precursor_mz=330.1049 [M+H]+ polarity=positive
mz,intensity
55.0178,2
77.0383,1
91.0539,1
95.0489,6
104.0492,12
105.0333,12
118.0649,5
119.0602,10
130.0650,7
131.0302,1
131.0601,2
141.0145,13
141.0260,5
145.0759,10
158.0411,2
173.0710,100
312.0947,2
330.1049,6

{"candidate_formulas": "C17H13F2N3O2 (+0.1 ppm), C9H15ClF3N7O (-0.8 ppm), C10H18F6NO2P (-0.9 ppm), C13H20N3O3PS (+4.0 ppm); 34 CHNOPSFCl formulas within 5 ppm", "formula": "C17H13F2N3O2", "fragments": "173.0710 C10H9N2O+, 145.0759 C9H9N2+, 141.0145 C7H3F2O+, 119.0602 C7H7N2+, 105.0333 C7H5O+", "groups": "amide; benzene ring; aryl fluoride", "smiles": "O=C(NCCc1nnc(-c2ccccc2)o1)c1ccc(F)c(F)c1", "instrument": "Orbitrap ID-X", "collision_energy": "merged NCE 20/30/60"}
